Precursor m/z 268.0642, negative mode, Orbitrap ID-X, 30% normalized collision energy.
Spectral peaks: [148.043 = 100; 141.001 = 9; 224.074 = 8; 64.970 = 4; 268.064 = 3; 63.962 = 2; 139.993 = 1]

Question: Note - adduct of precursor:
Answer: [M-H]-
Question: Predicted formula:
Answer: C12H15NO4S
Question: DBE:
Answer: 6
Question: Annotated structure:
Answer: O=C(O)c1cccc(S(=O)(=O)N2CCCCC2)c1
